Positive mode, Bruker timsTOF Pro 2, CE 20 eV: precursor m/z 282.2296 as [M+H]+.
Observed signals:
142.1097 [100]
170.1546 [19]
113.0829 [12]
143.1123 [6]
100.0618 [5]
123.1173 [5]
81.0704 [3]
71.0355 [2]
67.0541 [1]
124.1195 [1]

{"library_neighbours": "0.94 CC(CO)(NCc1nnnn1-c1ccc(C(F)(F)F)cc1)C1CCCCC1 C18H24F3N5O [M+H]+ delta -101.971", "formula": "C14H27N5O", "smiles": "CCCn1nnnc1CNC(C)(CO)C1CCCCC1", "name": "2-cyclohexyl-2-{[(1-propyl-1H-1,2,3,4-tetrazol-5-yl)methyl]amino}propan-1-ol"}
